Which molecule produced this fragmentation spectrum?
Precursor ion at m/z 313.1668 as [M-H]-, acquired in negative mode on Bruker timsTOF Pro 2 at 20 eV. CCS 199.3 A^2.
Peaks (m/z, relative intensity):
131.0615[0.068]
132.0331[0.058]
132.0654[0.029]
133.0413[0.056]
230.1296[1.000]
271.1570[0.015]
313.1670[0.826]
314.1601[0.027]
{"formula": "C17H22N4O2", "smiles": "Cc1cc(C(=O)Nc2ccccc2NC2CCN(C)CC2)on1"}
